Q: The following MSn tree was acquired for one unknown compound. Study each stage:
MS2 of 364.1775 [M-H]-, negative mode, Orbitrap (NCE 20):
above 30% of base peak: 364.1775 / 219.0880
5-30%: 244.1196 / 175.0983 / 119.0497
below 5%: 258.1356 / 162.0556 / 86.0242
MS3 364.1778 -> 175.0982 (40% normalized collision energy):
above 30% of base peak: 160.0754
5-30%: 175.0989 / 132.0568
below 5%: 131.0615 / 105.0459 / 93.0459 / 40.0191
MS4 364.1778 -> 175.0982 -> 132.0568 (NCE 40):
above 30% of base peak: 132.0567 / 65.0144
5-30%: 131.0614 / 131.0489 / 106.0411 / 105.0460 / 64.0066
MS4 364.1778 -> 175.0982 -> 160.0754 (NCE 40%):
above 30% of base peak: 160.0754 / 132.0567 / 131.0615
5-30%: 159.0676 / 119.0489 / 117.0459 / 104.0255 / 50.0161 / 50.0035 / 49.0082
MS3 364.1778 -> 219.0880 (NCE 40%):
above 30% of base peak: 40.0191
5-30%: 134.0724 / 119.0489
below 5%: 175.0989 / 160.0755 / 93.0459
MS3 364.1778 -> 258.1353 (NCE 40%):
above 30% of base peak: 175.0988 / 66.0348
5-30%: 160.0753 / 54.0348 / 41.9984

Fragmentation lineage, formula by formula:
C20H22N5O2- -(C11H11NO2)-> C9H11N4- -(C2H5N)-> C7H6N3-
C20H22N5O2- -(C11H11NO2)-> C9H11N4- -(CH3)-> C8H8N4-
C20H22N5O2- -(C7H6O)-> C13H16N5O-
Q: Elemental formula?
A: C20H23N5O2
Q: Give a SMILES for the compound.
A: Cc1nn(C)c(C)c1-c1cc(C(=O)N2CCOC(c3ccccc3)C2)[nH]n1
